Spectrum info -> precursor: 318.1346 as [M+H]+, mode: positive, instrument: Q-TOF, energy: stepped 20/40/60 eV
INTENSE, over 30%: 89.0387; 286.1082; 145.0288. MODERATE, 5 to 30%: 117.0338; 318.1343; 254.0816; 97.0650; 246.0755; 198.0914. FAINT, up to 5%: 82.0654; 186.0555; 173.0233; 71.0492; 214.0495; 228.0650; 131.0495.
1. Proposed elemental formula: C17H19NO5
2. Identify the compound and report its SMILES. COCC1CC(OC)CN1C(=O)c1cc2ccccc2c(=O)o1
